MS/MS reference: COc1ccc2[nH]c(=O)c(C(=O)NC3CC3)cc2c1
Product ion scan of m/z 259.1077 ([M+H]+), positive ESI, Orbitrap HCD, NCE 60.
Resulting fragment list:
strong (>30%): 119.0488 146.0597 [C9H8NO+]
medium (5-30%): 91.0539 131.0362 [C8H5NO+] 158.0597 [C10H8NO+] 161.0468 [C9H7NO2+] 174.0548 [C10H8NO2+]
weak (<5%): 116.0491 [C8H6N+] 117.0569 [C8H7N+] 143.0362 [C9H5NO+] 164.0703
